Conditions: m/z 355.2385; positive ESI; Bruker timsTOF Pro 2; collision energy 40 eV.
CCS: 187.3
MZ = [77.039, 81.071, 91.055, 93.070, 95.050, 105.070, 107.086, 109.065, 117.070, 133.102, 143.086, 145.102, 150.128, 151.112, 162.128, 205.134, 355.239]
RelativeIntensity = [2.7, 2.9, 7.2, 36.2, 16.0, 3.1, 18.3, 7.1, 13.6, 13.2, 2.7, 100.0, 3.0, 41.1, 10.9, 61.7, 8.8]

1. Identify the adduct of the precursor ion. [M+H]+
2. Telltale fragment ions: 91.055 = benzyl/tropylium
3. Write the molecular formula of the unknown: C22H30N2O2
4. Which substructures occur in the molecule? alcohol; urea; benzene ring
5. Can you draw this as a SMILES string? O=C(NCCC1Cc2ccccc2C1)NC12CC3CC(CC(O)(C3)C1)C2
